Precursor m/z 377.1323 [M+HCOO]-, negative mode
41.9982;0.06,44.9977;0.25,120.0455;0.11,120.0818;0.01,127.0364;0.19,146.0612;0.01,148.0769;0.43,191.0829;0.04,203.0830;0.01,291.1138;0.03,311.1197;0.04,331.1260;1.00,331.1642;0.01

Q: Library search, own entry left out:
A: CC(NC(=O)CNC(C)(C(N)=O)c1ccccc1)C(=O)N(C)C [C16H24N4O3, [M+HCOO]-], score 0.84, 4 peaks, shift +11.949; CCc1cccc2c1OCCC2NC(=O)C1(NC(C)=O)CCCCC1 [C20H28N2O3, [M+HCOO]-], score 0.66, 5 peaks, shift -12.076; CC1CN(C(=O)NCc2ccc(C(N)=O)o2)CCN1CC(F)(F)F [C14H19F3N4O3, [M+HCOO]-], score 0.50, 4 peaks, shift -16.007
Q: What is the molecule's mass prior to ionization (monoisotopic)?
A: 332.1336
Q: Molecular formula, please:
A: C18H18F2N2O2
Q: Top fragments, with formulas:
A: 331.1260 C18H17F2N2O2-; 311.1197 C18H16FN2O2-; 291.1138 C18H15N2O2-; 191.0829 C10H11N2O2-; 148.0769 C9H10NO-; 127.0364 C7H5F2-; 120.0455 C7H6NO-; 41.9982 CNO-
Q: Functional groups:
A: amide; benzene ring; pyridine; aryl fluoride
Q: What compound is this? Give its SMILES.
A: O=C(NCCc1cccc(F)c1F)c1cc(=O)[nH]c2c1CCCC2
Q: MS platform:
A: Orbitrap ID-X
Q: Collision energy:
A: merged NCE 15/20/60
